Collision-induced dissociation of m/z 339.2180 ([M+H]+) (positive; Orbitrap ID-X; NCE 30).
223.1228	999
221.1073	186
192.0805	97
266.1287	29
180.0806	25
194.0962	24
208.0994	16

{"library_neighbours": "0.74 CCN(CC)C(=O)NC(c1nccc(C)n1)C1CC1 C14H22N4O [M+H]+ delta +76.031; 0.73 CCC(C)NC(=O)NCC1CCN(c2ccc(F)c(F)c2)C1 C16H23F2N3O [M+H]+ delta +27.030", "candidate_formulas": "C20H26N4O (+0.2 ppm), C16H31FO6 (+0.8 ppm), C10H24F2N10O (+1.4 ppm), C17H27FN4O2 (-3.2 ppm); 13 CHNOPSFCl formulas within 5 ppm", "formula": "C20H26N4O", "precursor_ion": "C20H27N4O+", "fragments": "223.1228 C15H15N2+; 221.1073 C15H13N2+; 192.0805 C14H10N+", "class": "Organoheterocyclic compounds > Quinolines and derivatives > Indoloquinolines", "groups": "tertiary amine, urea, benzene ring, indole", "name": "Lisuride", "smiles": "CCN(CC)C(=O)NC1C=C2c3cccc4[nH]cc(c34)CC2N(C)C1"}
